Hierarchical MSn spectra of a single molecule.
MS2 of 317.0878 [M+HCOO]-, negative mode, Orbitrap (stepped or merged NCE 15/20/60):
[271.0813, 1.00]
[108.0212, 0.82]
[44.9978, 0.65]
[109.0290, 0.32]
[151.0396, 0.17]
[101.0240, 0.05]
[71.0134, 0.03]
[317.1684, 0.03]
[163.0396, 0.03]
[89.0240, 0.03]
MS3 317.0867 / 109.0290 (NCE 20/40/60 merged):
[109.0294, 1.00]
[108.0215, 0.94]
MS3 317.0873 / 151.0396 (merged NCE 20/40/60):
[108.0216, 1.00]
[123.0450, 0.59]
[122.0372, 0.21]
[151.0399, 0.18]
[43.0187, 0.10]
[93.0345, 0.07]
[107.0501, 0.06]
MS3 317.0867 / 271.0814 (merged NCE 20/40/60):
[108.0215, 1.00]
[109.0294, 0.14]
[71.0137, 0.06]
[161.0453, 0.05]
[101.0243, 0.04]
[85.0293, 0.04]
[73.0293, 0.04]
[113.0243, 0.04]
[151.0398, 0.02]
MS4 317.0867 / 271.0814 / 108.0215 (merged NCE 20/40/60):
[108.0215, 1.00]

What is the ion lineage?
C13H17O9-, minus C7H12O7 gives C6H5O2-
C13H17O9-, minus C5H10O6 gives C8H7O3-
C13H17O9-, minus CH2O2 gives C12H15O7-, minus C6H11O5 gives C6H4O2-
{"formula": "C12H16O7", "smiles": "OCC1OC(Oc2ccc(O)cc2)C(O)C(O)C1O", "reported_from": "Arctostaphylos uva-ursi, Pyrus communis and 45 more"}
